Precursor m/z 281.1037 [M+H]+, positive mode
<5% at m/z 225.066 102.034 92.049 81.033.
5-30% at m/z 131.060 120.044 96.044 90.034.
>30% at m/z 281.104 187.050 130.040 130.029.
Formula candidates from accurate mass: C9H17ClF4N2O (-0.5 ppm), C15H12N4O2 (+1.4 ppm), C10H13ClN8 (+4.5 ppm); 15 CHNOPSFCl formulas within 5 ppm. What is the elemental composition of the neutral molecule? C15H12N4O2. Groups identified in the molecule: amide, benzene ring, pyridine. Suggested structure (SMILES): Cc1noc(-c2ccccc2C(=O)Nc2ccncc2)n1. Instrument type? Orbitrap ID-X. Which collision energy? stepped or merged NCE 20/30/60.
